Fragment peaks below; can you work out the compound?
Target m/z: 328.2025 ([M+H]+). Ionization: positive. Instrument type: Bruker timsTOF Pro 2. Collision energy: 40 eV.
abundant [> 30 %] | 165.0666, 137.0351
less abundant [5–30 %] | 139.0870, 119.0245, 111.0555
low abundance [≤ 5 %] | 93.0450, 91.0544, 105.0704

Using [M+H]+, the arithmetic 328.2025 - 1.0073 gives 327.1952 Da for M.
Neutral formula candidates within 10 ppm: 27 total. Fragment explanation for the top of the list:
C19H25N3O2 +1.7 ppm, 100%
C16H26FN3O3 -1.8 ppm, 94%
C12H22FN9O +6.4 ppm, 21%
C16H29N3O2S -8.6 ppm, 94%
Fragment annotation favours C19H25N3O2, with a +1.7 ppm error and RDBE of 9.
Main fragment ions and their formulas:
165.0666 C8H9N2O2+, loss of C11H17N
139.0870 C7H11N2O+, loss of C12H15NO
137.0351 C6H5N2O2+, loss of C13H21N
119.0245 C6H3N2O+, loss of C13H23NO
111.0555 C5H7N2O+, loss of C14H19NO
93.0450 C5H5N2+, loss of C14H21NO2
Fragmentation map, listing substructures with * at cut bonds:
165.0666 *C(=O)Nc1ccc(=O)n(CC)c1
139.0870 *Nc1ccc(=O)n(CC)c1
137.0351 *C(=O)Nc1ccc(=O)n(*)c1
119.0245 *Cn1cc(N*)ccc1=O
All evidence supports C19H25N3O2 with the connectivity C(=O)(Nc1ccc(=O)n(CC)c1)NC(C)(C)CCc1ccccc1.
